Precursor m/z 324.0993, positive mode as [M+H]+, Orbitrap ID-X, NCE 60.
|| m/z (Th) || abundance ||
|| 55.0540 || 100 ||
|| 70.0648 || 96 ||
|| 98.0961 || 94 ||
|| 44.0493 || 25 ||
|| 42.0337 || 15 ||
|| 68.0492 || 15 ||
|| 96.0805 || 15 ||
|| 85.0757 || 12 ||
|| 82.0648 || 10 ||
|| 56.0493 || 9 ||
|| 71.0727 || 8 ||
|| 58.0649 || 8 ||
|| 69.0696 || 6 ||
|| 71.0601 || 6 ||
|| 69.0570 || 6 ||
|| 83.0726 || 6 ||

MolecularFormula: C12H16F3N3O2S
Which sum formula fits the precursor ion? C12H17F3N3O2S+
Elucidated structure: C(F)(F)(F)c1ncccc1S(=O)(=O)NC1CCN(C)CC1
